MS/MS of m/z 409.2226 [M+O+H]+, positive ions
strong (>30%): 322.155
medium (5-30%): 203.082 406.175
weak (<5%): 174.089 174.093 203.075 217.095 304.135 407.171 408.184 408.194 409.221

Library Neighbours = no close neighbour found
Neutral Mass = 392.2212
Formula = C23H28N4O2
Smiles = Cn1c(=O)n(CCC(=O)NCC(c2ccccc2)N2CCCC2)c2ccccc21
Instrument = Bruker timsTOF Pro 2
Collision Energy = 20 eV
Ccs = 195.9
